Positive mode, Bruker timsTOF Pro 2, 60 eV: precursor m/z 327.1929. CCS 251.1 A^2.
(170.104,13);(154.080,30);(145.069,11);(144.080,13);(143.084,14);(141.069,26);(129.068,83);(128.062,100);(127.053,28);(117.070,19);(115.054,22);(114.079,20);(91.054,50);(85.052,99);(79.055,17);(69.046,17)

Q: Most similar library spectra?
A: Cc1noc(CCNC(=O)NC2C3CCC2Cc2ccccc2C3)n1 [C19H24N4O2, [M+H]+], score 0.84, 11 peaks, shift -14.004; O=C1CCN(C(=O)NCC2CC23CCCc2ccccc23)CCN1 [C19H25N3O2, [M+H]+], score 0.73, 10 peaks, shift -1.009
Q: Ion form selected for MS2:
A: [M+H]+
Q: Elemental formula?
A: C17H22N6O
Q: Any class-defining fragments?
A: 91.054 = benzyl/tropylium
Q: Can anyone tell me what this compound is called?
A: 3-[(2-methyl-2H-1,2,3,4-tetrazol-5-yl)methyl]-1-{tricyclo[8.2.1.0,3,8]trideca-3,5,7-trien-13-yl}urea
Q: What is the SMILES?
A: c1ccc2c(c1)CC1CCC(C2)C1NC(=O)NCc1nnn(C)n1
